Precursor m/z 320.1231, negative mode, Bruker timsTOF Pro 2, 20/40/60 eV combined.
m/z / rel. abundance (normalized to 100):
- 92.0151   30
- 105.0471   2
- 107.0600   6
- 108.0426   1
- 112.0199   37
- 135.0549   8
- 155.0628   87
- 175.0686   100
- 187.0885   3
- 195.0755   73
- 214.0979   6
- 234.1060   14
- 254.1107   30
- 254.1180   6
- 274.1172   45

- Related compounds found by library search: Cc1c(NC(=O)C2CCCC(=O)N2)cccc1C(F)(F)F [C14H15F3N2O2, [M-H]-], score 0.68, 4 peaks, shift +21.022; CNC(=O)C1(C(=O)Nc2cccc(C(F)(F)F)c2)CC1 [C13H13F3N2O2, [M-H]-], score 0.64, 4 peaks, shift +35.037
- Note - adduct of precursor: [M+HCOO]-
- What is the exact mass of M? 275.1245
- Possible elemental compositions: C14H20ClF2N (-1.2 ppm), C12H16F3N3O (+1.3 ppm), C10H21N5S2 (+3.9 ppm), C8H18N7O2P (-3.9 ppm), C12H22ClN3S (+9.5 ppm); 16 CHNOPSFCl formulas within 10 ppm
- Neutral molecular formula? C12H16F3N3O
- Tentative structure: CN1CC(C(=O)NCc2ccc[nH]2)C(C(F)(F)F)C1
